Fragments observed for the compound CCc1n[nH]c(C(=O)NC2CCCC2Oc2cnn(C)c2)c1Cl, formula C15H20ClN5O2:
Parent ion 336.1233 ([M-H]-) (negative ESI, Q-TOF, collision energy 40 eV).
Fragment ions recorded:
73.9808 (242) 82.0172 (36) 93.0462 (103)[C5H5N2-] 97.0411 (540)[C4H5N2O-] 113.9982 (20)[C4H3ClN2-] 129.0224 (1000)[C5H6ClN2-] 238.0758 (109)[C11H13ClN3O-]
CCS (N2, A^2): 178.6
